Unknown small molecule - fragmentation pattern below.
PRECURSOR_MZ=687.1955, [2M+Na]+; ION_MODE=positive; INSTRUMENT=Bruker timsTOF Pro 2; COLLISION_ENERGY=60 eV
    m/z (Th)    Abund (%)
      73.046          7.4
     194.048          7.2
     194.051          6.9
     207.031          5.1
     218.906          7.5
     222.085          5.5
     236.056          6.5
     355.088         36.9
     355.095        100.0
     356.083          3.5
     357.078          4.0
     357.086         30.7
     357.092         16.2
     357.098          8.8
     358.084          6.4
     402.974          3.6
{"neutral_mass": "332.1040", "formula": "C16H17ClN4O2", "smiles": "C1(=O)CCCC(CC(=O)Nc2ccn(-c3ccccc3Cl)n2)N1"}
